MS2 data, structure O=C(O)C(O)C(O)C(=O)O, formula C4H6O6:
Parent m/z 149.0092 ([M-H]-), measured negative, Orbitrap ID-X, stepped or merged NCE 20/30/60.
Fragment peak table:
INTENSE [> 30 %]: 149.008 [C4H5O6-] 87.008 [C3H3O3-] 72.992 [C2HO3-]
MODERATE [5–30 %]: 59.013 [C2H3O2-] 43.018 [C2H3O-] 41.003 [C2HO-] 103.003 [C3H3O4-] 105.019 [C3H5O4-] 44.998 [CHO2-] 75.008 [C2H3O3-]
FAINT [≤ 5 %]: 130.998 [C4H3O5-]
